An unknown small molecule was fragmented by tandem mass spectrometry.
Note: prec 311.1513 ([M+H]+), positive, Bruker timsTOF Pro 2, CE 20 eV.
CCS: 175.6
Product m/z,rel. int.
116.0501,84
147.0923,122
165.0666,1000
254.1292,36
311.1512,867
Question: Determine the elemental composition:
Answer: C17H18N4O2
Question: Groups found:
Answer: methoxy, nitrile, urea, benzene ring, pyridine
Question: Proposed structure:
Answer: N(C)(Cc1ccc(C#N)cc1)C(=O)Nc1nc(C)ccc1OC
